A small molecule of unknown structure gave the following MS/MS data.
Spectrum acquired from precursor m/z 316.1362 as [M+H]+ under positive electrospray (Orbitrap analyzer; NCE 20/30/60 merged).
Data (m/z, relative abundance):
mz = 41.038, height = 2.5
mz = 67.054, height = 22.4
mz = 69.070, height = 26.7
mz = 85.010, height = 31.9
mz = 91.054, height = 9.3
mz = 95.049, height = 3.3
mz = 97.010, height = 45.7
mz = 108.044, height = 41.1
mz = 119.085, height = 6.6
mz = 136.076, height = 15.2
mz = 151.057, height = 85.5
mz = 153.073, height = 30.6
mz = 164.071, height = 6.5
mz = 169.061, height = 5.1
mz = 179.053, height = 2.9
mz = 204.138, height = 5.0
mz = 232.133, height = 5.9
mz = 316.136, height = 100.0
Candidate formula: C18H21NO2S
Deduced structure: CCOc1ccc(NC(=O)C2(c3cccs3)CCCC2)cc1
